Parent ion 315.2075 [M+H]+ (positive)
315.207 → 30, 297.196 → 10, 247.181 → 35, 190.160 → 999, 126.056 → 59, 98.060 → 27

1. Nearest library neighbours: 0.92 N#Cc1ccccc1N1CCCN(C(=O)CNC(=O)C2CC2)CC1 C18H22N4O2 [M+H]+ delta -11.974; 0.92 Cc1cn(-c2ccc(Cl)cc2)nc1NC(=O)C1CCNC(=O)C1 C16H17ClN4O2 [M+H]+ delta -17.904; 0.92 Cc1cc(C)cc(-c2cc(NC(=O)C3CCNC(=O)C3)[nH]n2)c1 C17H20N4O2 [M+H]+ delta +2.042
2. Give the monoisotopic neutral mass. 314.1994
3. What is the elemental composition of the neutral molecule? C19H26N2O2
4. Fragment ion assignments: 247.181 C15H23N2O+, 190.160 C13H20N+, 126.056 C6H8NO2+
5. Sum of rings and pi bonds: 8
6. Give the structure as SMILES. Cc1ccc(CC2CCCN(C(=O)CNC(=O)C3CC3)C2)cc1
7. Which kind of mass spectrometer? Bruker timsTOF Pro 2
8. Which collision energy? 20 eV
9. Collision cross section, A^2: 174.9
